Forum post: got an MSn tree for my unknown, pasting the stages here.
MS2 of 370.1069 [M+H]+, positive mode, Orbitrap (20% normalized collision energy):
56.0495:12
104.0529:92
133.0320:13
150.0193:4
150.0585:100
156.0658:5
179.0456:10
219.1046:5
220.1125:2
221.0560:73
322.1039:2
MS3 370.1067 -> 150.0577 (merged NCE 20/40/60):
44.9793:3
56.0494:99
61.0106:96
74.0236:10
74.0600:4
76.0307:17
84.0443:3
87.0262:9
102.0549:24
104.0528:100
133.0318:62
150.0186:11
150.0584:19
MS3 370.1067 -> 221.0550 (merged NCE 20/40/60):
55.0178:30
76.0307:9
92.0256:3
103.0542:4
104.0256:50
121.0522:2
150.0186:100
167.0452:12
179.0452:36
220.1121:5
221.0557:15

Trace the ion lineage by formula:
C15H20N3O6S+ -(C10H8N2O4)-> C5H12NO2S+
C15H20N3O6S+ -(C5H11NO2S)-> C10H9N2O4+
Q: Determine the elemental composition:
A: C15H19N3O6S
Q: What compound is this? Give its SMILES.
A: CSCCC(NC(=O)CCNC(=O)c1ccc([N+](=O)[O-])cc1)C(=O)O
